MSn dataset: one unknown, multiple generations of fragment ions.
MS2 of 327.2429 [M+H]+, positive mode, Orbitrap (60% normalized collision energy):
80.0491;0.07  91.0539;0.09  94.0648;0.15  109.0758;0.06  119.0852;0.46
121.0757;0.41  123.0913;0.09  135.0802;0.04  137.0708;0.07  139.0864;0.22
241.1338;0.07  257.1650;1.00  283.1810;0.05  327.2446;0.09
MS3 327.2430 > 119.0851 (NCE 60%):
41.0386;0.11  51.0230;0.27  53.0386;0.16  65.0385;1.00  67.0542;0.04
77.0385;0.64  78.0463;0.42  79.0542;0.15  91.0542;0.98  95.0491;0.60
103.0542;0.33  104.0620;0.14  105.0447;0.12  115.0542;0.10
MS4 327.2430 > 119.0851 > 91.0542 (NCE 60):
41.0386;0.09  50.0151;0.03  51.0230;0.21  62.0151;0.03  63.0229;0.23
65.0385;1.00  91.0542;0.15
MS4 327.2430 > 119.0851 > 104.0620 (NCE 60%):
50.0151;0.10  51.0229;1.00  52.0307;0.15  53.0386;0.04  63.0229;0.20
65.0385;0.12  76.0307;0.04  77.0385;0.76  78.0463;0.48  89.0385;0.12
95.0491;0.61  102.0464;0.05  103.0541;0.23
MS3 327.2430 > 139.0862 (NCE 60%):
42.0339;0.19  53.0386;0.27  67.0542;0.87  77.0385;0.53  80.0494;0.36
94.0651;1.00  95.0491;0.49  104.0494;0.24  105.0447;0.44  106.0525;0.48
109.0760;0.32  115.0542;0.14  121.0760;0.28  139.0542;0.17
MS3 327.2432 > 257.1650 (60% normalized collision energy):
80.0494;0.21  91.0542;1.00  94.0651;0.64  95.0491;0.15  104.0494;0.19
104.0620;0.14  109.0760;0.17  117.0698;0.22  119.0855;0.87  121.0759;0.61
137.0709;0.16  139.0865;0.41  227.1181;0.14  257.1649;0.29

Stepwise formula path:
C21H31N2O+ -(C12H20N2O)-> C9H11+ -(C2H4)-> C7H7+
C21H31N2O+ -(C12H20N2O)-> C9H11+ -(CH3)-> C8H8+
C21H31N2O+ -(C14H20)-> C7H11N2O+
C21H31N2O+ -(C5H10)-> C16H21N2O+
Give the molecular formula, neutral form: C21H30N2O. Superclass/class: Organooxygen compounds / Ethers. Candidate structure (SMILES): CCC(CC)Nc1cc(C)nc(Oc2c(C)cc(C)cc2C)c1C.
